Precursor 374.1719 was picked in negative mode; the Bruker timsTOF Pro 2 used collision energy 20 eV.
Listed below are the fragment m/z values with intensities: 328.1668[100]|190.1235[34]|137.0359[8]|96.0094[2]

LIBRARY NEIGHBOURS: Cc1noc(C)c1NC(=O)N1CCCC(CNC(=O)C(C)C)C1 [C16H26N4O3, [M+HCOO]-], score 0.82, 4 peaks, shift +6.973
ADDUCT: [M+HCOO]-
CANDIDATE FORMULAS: C18H23N3O3 (-0.7 ppm), C9H25FN7O3P (-1.1 ppm), C10H25ClFN7O2 (-1.6 ppm), C16H28NO4P (-5.8 ppm), C16H20FN7 (-8.3 ppm); 34 CHNOPSFCl formulas within 10 ppm
FORMULA: C18H23N3O3
SMILES: CCc1ccc(C2CN(C(=O)NCc3cc(C)no3)CCO2)cc1
